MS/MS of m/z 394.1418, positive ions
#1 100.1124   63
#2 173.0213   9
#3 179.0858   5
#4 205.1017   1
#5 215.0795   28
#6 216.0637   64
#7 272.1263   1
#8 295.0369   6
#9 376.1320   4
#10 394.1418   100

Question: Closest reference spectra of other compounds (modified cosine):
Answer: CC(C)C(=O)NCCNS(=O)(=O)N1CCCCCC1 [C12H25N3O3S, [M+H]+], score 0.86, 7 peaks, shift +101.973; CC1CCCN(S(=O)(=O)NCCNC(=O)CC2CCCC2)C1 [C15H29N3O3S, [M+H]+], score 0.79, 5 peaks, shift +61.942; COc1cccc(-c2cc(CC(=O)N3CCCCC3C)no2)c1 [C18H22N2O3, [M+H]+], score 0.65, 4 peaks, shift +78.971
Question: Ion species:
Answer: [M+H]+
Question: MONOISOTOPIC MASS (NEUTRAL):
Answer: 393.1334
Question: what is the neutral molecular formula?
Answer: C16H22F3N3O3S
Question: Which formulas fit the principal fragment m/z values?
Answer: 295.0369 C10H10F3N2O3S+; 216.0637 C10H9F3NO+; 215.0795 C10H10F3N2+; 173.0213 C8H4F3O+; 100.1124 C6H14N+
Question: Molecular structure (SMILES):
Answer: CC1CCN(S(=O)(=O)NCCNC(=O)c2ccc(C(F)(F)F)cc2)CC1
Question: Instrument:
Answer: Bruker timsTOF Pro 2
Question: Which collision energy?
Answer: 20 eV
Question: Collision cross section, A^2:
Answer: 186.3
